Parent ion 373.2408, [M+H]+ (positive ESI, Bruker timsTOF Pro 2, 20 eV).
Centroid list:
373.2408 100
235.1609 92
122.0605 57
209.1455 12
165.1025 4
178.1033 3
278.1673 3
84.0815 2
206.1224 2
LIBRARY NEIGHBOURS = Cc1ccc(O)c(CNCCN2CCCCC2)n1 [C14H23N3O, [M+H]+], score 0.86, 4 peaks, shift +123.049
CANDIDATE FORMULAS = C11H30F2N10S (-2.3 ppm), C20H34ClFN2O (-2.3 ppm), C21H29FN4O (+2.6 ppm), C21H32N4S (-3.3 ppm), C17H35ClF2N2O2 (-5.3 ppm); 36 CHNOPSFCl formulas within 10 ppm
FORMULA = C21H29FN4O
PRECURSOR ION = C21H30FN4O+
FRAGMENTS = 235.1609 C14H20FN2+; 209.1455 C12H18FN2+; 178.1033 C11H13FN+; 165.1025 C9H13N2O+; 122.0605 C7H8NO+
SMILES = CCN1CCN(c2ccc(F)cc2C(C)NC(=O)c2ccn(C)c2C)CC1
